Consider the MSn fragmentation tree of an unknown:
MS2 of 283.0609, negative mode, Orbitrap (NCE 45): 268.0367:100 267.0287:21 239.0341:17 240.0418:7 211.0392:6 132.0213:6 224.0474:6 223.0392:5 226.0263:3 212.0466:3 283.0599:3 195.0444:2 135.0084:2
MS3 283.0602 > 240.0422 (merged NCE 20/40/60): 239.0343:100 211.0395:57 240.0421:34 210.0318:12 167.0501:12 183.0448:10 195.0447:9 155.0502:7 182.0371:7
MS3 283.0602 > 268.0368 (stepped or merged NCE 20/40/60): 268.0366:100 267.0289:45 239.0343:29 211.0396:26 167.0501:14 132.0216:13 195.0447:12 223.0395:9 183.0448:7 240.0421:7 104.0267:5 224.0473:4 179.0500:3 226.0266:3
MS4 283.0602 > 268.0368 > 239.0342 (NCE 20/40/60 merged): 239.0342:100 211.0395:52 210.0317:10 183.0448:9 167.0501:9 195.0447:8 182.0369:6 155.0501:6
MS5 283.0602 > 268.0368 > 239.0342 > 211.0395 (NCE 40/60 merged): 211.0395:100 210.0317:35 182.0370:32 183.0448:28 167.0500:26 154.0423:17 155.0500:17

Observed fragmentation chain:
C16H11O5- -(C2H3O)-> C14H8O4-
C16H11O5- -(CH3)-> C15H8O5- -(CHO)-> C14H7O4- -(CO)-> C13H7O3-
Determine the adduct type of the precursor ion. [M-H]-. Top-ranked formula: C16H12O5. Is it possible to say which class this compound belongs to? Phenylpropanoids and polyketides > Isoflavonoids > O-methylated isoflavonoids. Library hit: biochanin A. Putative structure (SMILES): COc1ccc(-c2coc3cc(O)cc(O)c3c2=O)cc1.
